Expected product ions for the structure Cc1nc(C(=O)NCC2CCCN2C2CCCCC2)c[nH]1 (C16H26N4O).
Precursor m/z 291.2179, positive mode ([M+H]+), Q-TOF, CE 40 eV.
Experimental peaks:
# S 30-100%
84.081 [C5H10N+],109.040 [C5H5N2O+],192.115 [C10H14N3O+],166.160 [C11H20N+],191.130 [C10H15N4+]
# M 5-30%
126.067 [C5H8N3O+],112.113 [C7H14N+],209.141 [C10H17N4O+],83.086 [C6H11+],291.219 [C16H27N4O+],101.108 [C5H13N2+],127.087 [C6H11N2O+]
